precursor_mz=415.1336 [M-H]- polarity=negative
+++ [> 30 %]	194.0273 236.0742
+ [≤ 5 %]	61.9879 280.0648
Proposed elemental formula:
C21H24N2O5S
Which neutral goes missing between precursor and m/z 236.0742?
C9H9NO3
Candidate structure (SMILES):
CCCn1cc(S(=O)(=O)CC(=O)Nc2ccc(OC)cc2OC)c2ccccc21
Instrument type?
Orbitrap ID-X
Energy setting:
20% (normalized)
